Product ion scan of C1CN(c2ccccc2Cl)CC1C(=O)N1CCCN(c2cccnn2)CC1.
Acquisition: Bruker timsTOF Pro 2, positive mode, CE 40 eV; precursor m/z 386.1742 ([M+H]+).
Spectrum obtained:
m/z 122.0718 [10%] [C6H8N3+] / 126.0917 [4%] [C7H12NO+] / 136.0876 [24%] [C7H10N3+] / 138.0112 [10%] [C7H5ClN+] / 162.1032 [11%] [C9H12N3+] / 178.0425 [8%] [C10H9ClN+] / 179.1298 [76%] [C9H15N4+] / 180.0584 [100%] [C10H11ClN+] / 206.0376 [16%] [C11H9ClNO+] / 208.0534 [15%] [C11H11ClNO+] / 386.1743 [7%] [C20H25ClN5O+]
